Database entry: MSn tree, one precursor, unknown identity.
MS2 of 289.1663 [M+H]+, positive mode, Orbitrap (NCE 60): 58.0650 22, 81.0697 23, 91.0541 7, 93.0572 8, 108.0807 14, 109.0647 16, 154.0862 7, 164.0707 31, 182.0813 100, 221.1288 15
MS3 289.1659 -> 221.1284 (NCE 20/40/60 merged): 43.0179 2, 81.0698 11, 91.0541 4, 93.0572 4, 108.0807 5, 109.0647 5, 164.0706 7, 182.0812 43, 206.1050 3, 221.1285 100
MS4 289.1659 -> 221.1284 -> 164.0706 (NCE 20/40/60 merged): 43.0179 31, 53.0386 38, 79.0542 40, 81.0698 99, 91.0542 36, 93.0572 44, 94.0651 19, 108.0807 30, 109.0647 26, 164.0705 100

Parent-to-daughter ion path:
C15H21N4O2+ -(C3H4N2)-> C12H17N2O2+ -(C3H7N)-> C9H10NO2+
formula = C15H20N4O2
smiles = c1ccn(CCN(C)C(=O)c2cc(C)c(CC)[nH]c2=O)n1
